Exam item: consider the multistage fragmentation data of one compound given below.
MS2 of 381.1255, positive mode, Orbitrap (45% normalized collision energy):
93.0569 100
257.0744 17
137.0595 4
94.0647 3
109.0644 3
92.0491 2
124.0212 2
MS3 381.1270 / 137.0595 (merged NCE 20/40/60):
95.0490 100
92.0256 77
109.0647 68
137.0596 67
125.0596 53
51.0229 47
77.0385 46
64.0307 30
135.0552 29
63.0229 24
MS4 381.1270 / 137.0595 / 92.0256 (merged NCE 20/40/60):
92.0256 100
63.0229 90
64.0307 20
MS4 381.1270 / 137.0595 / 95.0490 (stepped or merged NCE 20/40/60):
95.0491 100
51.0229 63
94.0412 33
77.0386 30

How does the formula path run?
C21H21N2O3S+, minus C13H12N2OS gives C8H9O2+, minus C2H5O gives C6H4O+
C21H21N2O3S+, minus C13H12N2OS gives C8H9O2+, minus C2H2O gives C6H7O+
adduct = [M+H]+
formula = C21H20N2O3S
smiles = c1(OC)ccc(OCC(=O)Nc2ccc(SCc3cccnc3)cc2)cc1
